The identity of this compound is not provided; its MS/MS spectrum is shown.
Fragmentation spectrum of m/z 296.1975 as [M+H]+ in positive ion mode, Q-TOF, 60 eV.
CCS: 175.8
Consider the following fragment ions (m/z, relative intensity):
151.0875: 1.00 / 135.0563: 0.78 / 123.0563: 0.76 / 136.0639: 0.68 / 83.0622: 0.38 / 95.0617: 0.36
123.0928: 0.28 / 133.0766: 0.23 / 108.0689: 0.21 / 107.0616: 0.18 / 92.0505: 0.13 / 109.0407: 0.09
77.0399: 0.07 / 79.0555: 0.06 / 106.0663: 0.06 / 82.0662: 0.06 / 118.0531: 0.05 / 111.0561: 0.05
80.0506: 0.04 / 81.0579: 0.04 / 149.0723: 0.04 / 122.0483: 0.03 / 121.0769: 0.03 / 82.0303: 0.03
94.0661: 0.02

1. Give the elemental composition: C15H25N3O3
2. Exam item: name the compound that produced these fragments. N-[2-hydroxy-2-(oxan-4-yl)ethyl]-3-methyl-5-(propan-2-yl)-1H-pyrazole-4-carboxamide
3. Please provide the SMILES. Cc1n[nH]c(C(C)C)c1C(=O)NCC(O)C1CCOCC1
